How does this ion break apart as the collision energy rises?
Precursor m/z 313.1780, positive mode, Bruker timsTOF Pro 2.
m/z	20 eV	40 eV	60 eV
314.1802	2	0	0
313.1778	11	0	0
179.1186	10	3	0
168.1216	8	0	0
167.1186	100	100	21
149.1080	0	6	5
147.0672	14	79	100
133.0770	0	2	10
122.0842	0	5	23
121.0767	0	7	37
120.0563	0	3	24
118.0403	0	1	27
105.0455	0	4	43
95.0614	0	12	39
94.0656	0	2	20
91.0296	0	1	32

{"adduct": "[M+H-H2O]+", "fragments": "147.0672 C7H7N4+, 133.0770 C8H9N2+, 122.0842 C7H10N2+, 121.0767 C7H9N2+, 120.0563 C6H6N3+, 118.0403 C6H4N3+, 105.0455 C6H5N2+, 95.0614 C5H7N2+", "formula": "C16H22N6O2", "smiles": "n1cnccc1NC1COCCC1NC(=O)Cn1nc(C)cc1C"}
